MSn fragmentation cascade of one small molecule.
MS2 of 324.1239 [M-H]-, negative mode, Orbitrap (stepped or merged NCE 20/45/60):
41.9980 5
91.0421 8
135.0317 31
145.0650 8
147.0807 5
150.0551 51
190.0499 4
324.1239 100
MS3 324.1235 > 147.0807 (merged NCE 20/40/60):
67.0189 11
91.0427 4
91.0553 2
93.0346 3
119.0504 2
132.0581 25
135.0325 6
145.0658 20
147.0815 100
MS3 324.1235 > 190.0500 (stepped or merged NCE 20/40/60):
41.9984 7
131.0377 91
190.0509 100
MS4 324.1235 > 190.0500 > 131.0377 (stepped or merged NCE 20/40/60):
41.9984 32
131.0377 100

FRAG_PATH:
C19H18NO4- -(C9H7NO3)-> C10H11O-
C19H18NO4- -(C9H10O)-> C10H8NO3- -(C2H3O2)-> C8H5NO-
Empirical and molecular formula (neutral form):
C19H19NO4
Which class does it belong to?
Benzenoids > Benzene and substituted derivatives
Compound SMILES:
COC(=O)c1ccc(NC(=O)CCc2ccc3c(c2)CCO3)cc1
